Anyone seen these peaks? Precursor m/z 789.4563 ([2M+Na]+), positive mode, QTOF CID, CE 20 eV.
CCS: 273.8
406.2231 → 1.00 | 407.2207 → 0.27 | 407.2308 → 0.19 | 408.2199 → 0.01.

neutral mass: 383.2321
formula: C21H29N5O2
rdbe: 10
